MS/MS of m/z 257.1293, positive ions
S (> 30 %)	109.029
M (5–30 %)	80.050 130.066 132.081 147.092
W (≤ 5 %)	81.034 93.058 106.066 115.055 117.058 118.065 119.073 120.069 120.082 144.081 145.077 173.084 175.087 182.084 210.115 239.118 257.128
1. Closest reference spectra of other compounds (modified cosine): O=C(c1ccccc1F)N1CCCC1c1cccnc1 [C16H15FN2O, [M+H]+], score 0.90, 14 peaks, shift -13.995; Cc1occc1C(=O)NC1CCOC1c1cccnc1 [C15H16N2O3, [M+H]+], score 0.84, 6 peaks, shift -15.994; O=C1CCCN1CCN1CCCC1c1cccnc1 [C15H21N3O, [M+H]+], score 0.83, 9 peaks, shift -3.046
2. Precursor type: [M+H]+
3. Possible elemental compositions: C15H16N2O2 (+3.3 ppm), C12H20ClF3 (+5.7 ppm), C10H22FO4P (-7.6 ppm), C10H16F4N2O (+8.4 ppm); 19 CHNOPSFCl formulas within 10 ppm
4. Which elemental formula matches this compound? C15H16N2O2
5. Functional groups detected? amide; pyridine; pyrrolidine; furan
6. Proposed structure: Cc1ccoc1C(=O)N1CCCC1c1cccnc1
7. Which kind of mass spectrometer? Bruker timsTOF Pro 2
8. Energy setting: 40 eV
9. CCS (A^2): 162.7
